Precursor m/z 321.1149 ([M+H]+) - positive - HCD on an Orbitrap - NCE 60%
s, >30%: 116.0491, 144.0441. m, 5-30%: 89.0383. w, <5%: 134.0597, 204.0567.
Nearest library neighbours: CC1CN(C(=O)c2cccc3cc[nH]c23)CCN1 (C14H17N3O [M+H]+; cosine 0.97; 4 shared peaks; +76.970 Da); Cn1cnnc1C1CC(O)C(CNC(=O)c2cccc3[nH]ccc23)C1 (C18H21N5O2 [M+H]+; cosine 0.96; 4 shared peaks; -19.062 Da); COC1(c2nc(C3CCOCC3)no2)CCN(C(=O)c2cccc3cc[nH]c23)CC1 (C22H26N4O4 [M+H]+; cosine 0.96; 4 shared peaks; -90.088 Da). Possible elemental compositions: C18H13FN4O (+0.9 ppm), C11H23Cl2FN2O3 (+2.0 ppm), C8H22FN4O4PS (-2.2 ppm), C18H21FS2 (+2.4 ppm), C8H19F2N4O5P (+4.7 ppm); 32 CHNOPSFCl formulas within 5 ppm. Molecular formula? C18H13FN4O. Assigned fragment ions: 144.0441 C9H6NO+; 116.0491 C8H6N+; 89.0383 C7H5+. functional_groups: amide, nitrile, benzene ring, pyrazole, aryl fluoride. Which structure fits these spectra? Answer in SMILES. c1(NC(=O)c2cccc(C#N)c2C)cn[nH]c1-c1ccccc1F.
